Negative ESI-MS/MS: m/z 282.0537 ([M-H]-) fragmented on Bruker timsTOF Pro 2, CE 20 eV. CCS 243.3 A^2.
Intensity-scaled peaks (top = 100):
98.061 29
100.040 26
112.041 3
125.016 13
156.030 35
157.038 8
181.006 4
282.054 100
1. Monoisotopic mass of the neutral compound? 283.0611
2. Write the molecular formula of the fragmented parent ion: C13H13ClNO4-
3. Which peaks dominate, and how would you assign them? 156.030 C6H6NO4-, 100.040 C4H6NO2-, 98.061 C5H8NO-
4. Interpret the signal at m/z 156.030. C6H6NO4-
5. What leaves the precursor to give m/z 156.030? C7H7Cl
6. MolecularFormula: C13H14ClNO4
7. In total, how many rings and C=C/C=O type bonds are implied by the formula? 7
8. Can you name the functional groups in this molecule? carboxylic acid, amide, benzene ring, aryl chloride
9. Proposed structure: O=C(COCc1ccccc1Cl)NC1(C(=O)O)CC1
10. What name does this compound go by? 1-{2-[(2-chlorophenyl)methoxy]acetamido}cyclopropane-1-carboxylic acid
